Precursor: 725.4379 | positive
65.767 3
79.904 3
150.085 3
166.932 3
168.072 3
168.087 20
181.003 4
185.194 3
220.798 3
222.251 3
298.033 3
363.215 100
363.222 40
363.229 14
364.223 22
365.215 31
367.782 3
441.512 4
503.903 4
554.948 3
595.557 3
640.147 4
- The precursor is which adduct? [2M+H]+
- Formula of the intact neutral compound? C19H30N4OS
- Formula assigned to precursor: C38H61N8O2S2+
- Output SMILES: CCC(C)n1nc(C(=O)N(C)C(C)c2sc(C(C)C)nc2C)cc1C
- Putative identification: 1-(butan-2-yl)-N,5-dimethyl-N-{1-[4-methyl-2-(propan-2-yl)-1,3-thiazol-5-yl]ethyl}-1H-pyrazole-3-carboxamide
- Instrument: Bruker timsTOF Pro 2
- CE: 20 eV
- CCS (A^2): 273.0
